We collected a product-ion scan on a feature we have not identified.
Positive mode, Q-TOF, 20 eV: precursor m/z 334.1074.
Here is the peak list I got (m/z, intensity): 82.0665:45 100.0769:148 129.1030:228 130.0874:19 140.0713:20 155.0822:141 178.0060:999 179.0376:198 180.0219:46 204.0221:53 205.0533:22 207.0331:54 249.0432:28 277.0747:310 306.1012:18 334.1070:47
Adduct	[M+H]+
Formula	C15H16ClN5O2
Smiles	CCNC(=O)C1CN(C(=O)c2cn(-c3cccc(Cl)c3)nn2)C1
Name	1-[1-(3-chlorophenyl)-1H-1,2,3-triazole-4-carbonyl]-N-ethylazetidine-3-carboxamide
